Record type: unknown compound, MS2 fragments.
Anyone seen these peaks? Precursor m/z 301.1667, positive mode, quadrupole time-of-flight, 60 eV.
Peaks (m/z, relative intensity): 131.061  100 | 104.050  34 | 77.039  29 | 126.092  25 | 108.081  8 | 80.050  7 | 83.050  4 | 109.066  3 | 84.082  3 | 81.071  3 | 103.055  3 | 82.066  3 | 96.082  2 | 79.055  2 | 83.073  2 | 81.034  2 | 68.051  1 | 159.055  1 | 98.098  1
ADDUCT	[M+H]+
NEUTRAL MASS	300.1586
FRAGMENTS	131.061 C8H7N2+; 104.050 C7H6N+; 77.039 C6H5+
DIAGNOSTIC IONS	84.082 = tetrahydropyridinium (piperidine type); 77.039 = phenyl
FORMULA	C16H20N4O2
RDBE	9
GROUPS	amide; benzene ring; piperidine; pyrazole
SMILES	NC(=O)CC1CCCN(C(=O)Cc2n[nH]c3ccccc23)C1
NAME	2-{1-[2-(1H-indazol-3-yl)acetyl]piperidin-3-yl}acetamide
